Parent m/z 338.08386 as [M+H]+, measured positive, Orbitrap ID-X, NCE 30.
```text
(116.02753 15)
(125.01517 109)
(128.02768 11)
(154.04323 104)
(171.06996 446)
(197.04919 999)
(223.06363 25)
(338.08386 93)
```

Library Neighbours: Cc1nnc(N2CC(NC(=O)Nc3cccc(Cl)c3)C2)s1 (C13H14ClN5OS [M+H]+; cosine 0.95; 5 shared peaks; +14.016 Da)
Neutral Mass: 337.0764
Formula: C14H16ClN5OS
Fragments: 197.04919 C7H9N4OS+, 171.06996 C6H11N4S+, 154.04323 C6H8N3S+, 125.01517 C7H6Cl+
Smiles: s1c(C)nnc1N1CC(NC(=O)NCc2ccc(Cl)cc2)C1
